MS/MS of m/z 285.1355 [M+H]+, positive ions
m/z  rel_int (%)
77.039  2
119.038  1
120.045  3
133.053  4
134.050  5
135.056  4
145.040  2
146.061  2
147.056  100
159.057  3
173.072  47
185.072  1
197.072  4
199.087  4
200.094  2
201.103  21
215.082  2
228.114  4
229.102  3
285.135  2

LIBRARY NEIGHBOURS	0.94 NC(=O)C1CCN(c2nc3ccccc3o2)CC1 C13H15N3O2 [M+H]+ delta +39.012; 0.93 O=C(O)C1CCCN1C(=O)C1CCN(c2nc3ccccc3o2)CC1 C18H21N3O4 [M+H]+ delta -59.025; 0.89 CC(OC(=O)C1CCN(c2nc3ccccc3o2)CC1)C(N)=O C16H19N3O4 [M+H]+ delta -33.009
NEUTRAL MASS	284.1273
FORMULA	C15H16N4O2
SMILES	C1CN(c2nc3ccccc3o2)CCC1c1nc(C)no1
INSTRUMENT	Bruker timsTOF Pro 2
COLLISION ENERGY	40 eV
CCS	168.1
